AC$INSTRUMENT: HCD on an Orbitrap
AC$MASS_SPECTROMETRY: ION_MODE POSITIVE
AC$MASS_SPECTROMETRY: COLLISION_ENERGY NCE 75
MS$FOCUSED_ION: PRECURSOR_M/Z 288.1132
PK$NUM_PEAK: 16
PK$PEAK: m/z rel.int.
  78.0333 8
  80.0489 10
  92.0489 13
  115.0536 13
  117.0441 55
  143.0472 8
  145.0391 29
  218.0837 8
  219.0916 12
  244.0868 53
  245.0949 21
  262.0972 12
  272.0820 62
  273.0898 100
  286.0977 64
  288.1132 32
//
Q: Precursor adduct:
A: [M+H]+
Q: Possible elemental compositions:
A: C18H13N3O (+0.2 ppm), C10H23ClNO4P (+2.1 ppm), C8H19FN3O5P (+4.5 ppm), C13H13F4N3 (+4.7 ppm); 17 CHNOPSFCl formulas within 5 ppm
Q: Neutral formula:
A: C18H13N3O
Q: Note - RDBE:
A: 14
Q: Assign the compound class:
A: Organoheterocyclic compounds > Indoles and derivatives
Q: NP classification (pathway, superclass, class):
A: Alkaloids / Tryptophan alkaloids
Q: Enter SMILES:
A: O=c1c2cnccc2cc2n1CCc1c-2[nH]c2ccccc12
Q: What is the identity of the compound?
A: Parvine
Q: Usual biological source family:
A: Rubiaceae
